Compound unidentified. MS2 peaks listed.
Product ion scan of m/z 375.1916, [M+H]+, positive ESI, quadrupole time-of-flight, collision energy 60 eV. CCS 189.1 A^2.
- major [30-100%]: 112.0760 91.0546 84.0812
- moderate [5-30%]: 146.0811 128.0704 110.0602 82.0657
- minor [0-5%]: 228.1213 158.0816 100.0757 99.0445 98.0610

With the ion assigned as [M+H]+, the free molecule has mass 375.1916 - 1.0073 = 374.1843.
Got 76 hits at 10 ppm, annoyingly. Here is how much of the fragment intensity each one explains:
C20H26N2O5 +0.4 ppm, 99%
C13H26N8O3S -1.4 ppm, 100%
C15H27ClN6O3 +2.7 ppm, 100%
Rather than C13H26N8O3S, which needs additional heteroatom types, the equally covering C20H26N2O5 is selected (+0.4 ppm, RDBE 9).
Fragment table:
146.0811 C6H12NO3+, loss of C14H15NO2
128.0704 C6H10NO2+, loss of C14H17NO3
112.0760 C6H10NO+, loss of C14H17NO4
110.0602 C6H8NO+, loss of C14H19NO4
91.0546 C7H7+, loss of C13H20N2O5; benzyl/tropylium
84.0812 C5H10N+, loss of C15H17NO5; tetrahydropyridinium (piperidine type)
82.0657 C5H8N+, loss of C15H19NO5
Assign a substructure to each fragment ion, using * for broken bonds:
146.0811 *N1CCC(O)(C(=O)O)CC1
91.0546 *Cc1ccccc1
84.0812 *C1CCCN(*)C1
82.0657 *C1CCCN(*)C1
It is 4-hydroxy-1-[1-(2-phenylacetyl)piperidine-3-carbonyl]piperidine-4-carboxylic acid, C20H26N2O5; SMILES string O=C(Cc1ccccc1)N1CCCC(C(=O)N2CCC(O)(C(=O)O)CC2)C1.
